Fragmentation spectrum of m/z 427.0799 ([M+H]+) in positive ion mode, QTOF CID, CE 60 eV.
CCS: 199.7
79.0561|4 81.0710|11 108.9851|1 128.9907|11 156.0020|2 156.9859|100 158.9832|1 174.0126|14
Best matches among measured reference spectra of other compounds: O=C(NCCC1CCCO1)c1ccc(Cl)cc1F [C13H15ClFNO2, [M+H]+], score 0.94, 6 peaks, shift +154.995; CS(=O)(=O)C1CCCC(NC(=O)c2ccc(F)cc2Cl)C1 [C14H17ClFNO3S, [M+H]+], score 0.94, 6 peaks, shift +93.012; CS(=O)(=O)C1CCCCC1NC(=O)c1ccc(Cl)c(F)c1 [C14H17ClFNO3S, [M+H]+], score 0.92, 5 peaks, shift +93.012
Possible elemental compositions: C11H21Cl2FN4O8 (+1.4 ppm), C19H15FN6OS2 (-1.5 ppm), C19H19ClO9 (+2.0 ppm), C20H18Cl2F2N2O2 (+3.0 ppm), C22H15FO8 (-5.8 ppm); 306 CHNOPSFCl formulas within 10 ppm
Determine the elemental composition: C20H18Cl2F2N2O2
What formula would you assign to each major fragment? 128.9907 C6H3ClF+; 81.0710 C6H9+
Total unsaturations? 11
Enter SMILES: O=C(NC1CCC(NC(=O)c2ccc(F)cc2Cl)CC1)c1ccc(F)cc1Cl
